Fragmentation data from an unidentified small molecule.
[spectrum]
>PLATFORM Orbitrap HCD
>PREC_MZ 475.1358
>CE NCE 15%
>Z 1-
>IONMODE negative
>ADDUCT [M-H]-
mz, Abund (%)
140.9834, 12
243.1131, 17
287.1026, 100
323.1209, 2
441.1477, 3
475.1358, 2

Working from [M-H]-: M = 475.1358 + 1.0073 = 476.1431 Da.
Taking C23H28N2O5S2 from the 189 candidates at 5 ppm (-1.9 ppm error, RDBE 11).
Peak-by-peak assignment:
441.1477 C23H25N2O5S-, loss of hydrogen sulfide (H2S)
287.1026 C15H15N2O4-, loss of C8H12OS2
243.1131 C14H15N2O2-, loss of C9H12O3S2
140.9834 C6H5S2-, loss of C17H22N2O5
Structural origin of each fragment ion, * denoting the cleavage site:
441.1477 *CC(NC(CCc1ccccc1)C(=O)OCC)C(=O)N(CC(=O)O)CC(*)c1cccs1
Which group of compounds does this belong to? Carboxylic acids and derivatives / Amino acids, peptides, and analogues
Taken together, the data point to Temocapril (C23H28N2O5S2; CCOC(=O)C(CCc1ccccc1)NC1CSC(c2cccs2)CN(CC(=O)O)C1=O).
